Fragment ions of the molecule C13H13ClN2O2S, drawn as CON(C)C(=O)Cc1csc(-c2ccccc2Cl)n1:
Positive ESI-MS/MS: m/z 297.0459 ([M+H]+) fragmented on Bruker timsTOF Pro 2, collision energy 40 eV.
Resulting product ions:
-----
* 70.995 / 552
* 138.011 / 337
* 173.029 / 34
* 180.988 / 52
* 207.999 / 999
* 235.993 / 145
-----
Collision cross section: 161.9
